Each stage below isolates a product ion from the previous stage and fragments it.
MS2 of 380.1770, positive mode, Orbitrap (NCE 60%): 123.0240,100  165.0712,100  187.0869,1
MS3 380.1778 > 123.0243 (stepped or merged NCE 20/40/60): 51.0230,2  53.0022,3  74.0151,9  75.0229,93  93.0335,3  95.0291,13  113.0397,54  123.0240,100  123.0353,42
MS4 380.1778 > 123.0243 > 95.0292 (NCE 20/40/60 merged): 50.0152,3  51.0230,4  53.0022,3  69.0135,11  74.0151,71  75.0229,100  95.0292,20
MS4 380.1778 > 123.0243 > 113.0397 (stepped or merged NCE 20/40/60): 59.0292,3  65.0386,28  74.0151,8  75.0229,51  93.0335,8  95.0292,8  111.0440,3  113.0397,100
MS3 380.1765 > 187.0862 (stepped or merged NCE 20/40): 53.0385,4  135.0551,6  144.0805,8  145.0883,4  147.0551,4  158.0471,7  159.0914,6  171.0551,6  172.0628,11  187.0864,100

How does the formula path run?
C22H23FN3O2+ -(C15H19N3O)-> C7H4FO+ -(CO)-> C6H4F+
C22H23FN3O2+ -(C11H12FNO)-> C11H11N2O+
{"adduct": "[M+H]+", "formula": "C22H22FN3O2", "smiles": "O=C(CCCN1CC=C(n2c(=O)[nH]c3ccccc32)CC1)c1ccc(F)cc1", "name": "droperidol"}
